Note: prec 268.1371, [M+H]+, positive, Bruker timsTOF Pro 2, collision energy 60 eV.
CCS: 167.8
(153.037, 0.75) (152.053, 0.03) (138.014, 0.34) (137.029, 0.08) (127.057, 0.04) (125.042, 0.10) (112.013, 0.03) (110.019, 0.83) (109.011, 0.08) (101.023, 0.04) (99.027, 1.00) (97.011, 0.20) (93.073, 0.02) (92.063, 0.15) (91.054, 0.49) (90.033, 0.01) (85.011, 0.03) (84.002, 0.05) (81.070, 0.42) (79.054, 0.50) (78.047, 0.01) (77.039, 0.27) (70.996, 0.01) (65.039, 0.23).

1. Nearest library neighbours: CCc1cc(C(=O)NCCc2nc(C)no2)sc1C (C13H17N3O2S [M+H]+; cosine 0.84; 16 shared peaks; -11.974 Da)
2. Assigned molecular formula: C14H21NO2S
3. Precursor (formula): C14H22NO2S+
4. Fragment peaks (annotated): 153.037 C8H9OS+, 138.014 C7H6OS+, 110.019 C6H6S+, 99.027 C5H7S+, 81.070 C6H9+, 79.054 C6H7+, 77.039 C6H5+, 65.039 C5H5+
5. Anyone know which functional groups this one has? amide; alcohol; thiophene
6. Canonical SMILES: CCc1sc(C(=O)NC2CCC(O)CC2)cc1C
